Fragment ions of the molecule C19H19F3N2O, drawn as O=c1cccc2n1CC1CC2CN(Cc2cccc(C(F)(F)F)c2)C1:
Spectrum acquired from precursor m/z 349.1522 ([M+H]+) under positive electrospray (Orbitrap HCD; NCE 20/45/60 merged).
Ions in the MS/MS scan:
349.1517(1.00)
159.0415(0.70)
141.0510(0.37)
202.0838(0.37)
184.0932(0.11)
329.1458(0.07)
147.0678(0.05)
146.0599(0.03)
